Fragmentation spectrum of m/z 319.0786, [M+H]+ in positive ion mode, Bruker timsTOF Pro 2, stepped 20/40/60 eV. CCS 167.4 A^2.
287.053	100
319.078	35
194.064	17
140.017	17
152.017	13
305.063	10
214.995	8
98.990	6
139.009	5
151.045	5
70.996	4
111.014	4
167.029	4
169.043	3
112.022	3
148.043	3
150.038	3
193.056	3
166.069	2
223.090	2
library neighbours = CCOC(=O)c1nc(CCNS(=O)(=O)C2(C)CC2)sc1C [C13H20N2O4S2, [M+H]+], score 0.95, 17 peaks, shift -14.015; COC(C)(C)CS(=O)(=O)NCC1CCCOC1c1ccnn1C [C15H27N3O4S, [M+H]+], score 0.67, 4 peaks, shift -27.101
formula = C12H18N2O4S2
neutral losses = CH4O (methanol) to 287.053
smiles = COC(=O)c1nc(CCNS(=O)(=O)C2(C)CC2)sc1C
name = methyl 5-methyl-2-[2-(1-methylcyclopropanesulfonamido)ethyl]-1,3-thiazole-4-carboxylate
